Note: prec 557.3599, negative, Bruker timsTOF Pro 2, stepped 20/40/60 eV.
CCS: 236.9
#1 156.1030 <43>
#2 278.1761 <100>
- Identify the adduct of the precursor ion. [2M-H]-
- Which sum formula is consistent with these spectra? C16H25NO3
- Annotated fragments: 278.1761 C16H24NO3-, 156.1030 C8H14NO2-
- Annotation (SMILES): C(CC1CCCN(C(=O)CC2=CCCCC2)C1)C(=O)O
